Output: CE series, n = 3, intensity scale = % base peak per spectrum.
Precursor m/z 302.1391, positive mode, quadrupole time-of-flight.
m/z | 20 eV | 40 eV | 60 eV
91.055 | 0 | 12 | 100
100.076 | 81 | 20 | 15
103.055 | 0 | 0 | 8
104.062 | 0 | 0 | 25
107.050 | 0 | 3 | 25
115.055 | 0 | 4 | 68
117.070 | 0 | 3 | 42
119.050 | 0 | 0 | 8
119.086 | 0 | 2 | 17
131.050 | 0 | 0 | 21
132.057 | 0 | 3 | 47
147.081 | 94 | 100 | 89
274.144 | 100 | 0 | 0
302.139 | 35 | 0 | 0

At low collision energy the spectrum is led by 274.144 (C16H20NO3+); at high energy, 91.055 (C7H7+) takes over.
Which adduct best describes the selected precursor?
[M+H-NH3]+
Formula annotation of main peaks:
274.144 C16H20NO3+; 147.081 C10H11O+; 132.057 C9H8O+; 131.050 C9H7O+; 119.086 C9H11+; 117.070 C9H9+; 115.055 C9H7+; 107.050 C7H7O+
Formula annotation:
C17H22N2O4
Title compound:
(2R,3S)-4-(6-methoxy-2,3-dihydro-1H-indene-1-carbonyl)-2-methylmorpholine-3-carboxamide
Deduced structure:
c12cc(OC)ccc1CCC2C(=O)N1CCOC(C)C1C(N)=O
